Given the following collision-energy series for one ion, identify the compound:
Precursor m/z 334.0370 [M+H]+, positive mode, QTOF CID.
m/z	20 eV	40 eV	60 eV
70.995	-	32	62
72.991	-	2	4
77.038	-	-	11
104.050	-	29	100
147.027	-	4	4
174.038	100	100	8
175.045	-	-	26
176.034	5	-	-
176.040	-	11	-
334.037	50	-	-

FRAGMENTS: 175.045 C10H9NS+, 77.038 C6H5+
FORMULA: C16H12FNO2S2
SMILES: O=S(=O)(Cc1csc(-c2ccccc2)n1)c1ccc(F)cc1
